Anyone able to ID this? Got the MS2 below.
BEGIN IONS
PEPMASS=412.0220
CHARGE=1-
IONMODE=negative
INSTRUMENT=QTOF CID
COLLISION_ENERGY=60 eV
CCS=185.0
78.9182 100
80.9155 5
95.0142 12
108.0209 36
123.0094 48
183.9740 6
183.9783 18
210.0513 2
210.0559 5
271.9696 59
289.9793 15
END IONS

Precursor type [M-H]-; M(neutral) = 412.0220 + 1.0073 = 413.0293 Da.
Allowing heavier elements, C17H20BrNO4S fits at -0.9 ppm (RDBE 8).
With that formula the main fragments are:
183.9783 C7H7BrN-, loss of C10H12O4S
78.9182 Br-, loss of C17H19NO4S; bromide
Likely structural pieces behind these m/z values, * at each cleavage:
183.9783 *Nc1ccc(Br)cc1C
Structure: CCOc1ccc(OCC)c(S(=O)(=O)Nc2ccc(Br)cc2C)c1 (C17H20BrNO4S).
